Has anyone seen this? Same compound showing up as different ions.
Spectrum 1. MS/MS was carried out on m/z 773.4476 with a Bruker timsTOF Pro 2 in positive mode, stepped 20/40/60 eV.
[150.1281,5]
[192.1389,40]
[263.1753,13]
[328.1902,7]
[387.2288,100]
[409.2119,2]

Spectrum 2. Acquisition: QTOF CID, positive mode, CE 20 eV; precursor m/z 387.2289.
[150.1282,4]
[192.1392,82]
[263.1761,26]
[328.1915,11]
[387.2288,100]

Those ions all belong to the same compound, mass 386.2202 from 773.4476 as [2M+H]+; 386.2216 from 387.2289 as [M+H]+.
- What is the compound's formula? C22H30N2O4
- What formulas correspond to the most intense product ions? from the [M+H]+ precursor, 328.1915 C20H26NO3+, 263.1761 C15H23N2O2+, 192.1392 C12H18NO+, 150.1282 C10H16N+
- Identify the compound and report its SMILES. COc1ccc(OCCNC(=O)C23CC4CC(CC(NC(C)=O)(C4)C2)C3)cc1
- Structure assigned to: 3-acetamido-N-[2-(4-methoxyphenoxy)ethyl]adamantane-1-carboxamide
